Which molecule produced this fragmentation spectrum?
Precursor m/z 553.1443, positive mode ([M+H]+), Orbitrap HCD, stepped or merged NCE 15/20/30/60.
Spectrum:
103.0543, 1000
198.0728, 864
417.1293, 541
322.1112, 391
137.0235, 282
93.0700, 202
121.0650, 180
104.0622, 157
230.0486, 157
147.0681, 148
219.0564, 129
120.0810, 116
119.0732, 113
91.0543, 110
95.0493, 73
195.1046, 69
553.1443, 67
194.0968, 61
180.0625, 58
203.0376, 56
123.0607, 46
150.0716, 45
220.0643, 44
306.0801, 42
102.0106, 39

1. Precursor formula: C28H24ClF2N4O4+
2. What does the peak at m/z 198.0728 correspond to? C10H10F2NO+
3. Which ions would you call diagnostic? 91.0543 = benzyl/tropylium
4. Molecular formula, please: C28H23ClF2N4O4
5. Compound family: Benzenoids > Benzene and substituted derivatives > Anilides
6. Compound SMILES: Cc1cnc(Cl)nc1-c1ccc(N(Cc2ccc(CNC(=O)C(F)F)cc2)C(=O)c2ccc(O)cc2O)cc1
